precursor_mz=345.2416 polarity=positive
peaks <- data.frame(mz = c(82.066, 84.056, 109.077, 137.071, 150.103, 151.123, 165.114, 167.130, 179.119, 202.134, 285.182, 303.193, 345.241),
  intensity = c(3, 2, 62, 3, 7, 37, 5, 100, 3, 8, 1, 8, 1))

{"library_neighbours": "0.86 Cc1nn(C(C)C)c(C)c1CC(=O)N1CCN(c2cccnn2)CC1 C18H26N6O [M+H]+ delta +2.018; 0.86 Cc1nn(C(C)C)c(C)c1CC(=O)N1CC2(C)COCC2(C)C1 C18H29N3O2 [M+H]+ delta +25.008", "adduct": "[M+H]+", "formula": "C18H28N6O", "fragments": "303.193 C15H23N6O+; 202.134 C12H16N3+; 167.130 C8H15N4+; 165.114 C8H13N4+; 151.123 C9H15N2+; 150.103 C8H12N3+; 137.071 C7H9N2O+; 109.077 C6H9N2+", "neutral_losses": "C3H6 (propene) to 303.193", "smiles": "Cc1nn(C(C)C)c(C)c1CC(=O)N1CCC(c2nncn2C)CC1", "instrument": "Bruker timsTOF Pro 2", "collision_energy": "40 eV", "ccs": "179.3"}
